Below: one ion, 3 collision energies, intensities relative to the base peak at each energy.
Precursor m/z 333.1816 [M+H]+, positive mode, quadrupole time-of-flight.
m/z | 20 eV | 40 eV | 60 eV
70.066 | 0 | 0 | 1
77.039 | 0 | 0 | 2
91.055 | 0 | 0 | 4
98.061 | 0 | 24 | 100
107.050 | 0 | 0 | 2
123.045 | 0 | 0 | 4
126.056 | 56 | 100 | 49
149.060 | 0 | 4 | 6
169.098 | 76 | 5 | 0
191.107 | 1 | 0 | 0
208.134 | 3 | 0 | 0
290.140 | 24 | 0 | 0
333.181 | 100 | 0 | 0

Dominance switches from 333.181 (C18H25N2O4+) to 98.061 (C5H8NO+) across the collision energy range.
{"formula": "C18H24N2O4", "smiles": "C1C(=O)N(C)CC1C(=O)NCCOc1cccc2c1OC(C)(C)C2"}
